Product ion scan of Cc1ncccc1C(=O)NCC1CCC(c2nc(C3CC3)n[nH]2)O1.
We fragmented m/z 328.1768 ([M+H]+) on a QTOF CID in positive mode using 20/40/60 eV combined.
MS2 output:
[92.050, 37] (C6H6N+);[120.045, 36] (C7H6NO+);[162.103, 3] (C9H12N3+);[174.104, 14] (C10H12N3+);[192.114, 14] (C10H14N3O+);[310.167, 11] (C17H20N5O+);[328.178, 100] (C17H22N5O2+)
Collision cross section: 178.5
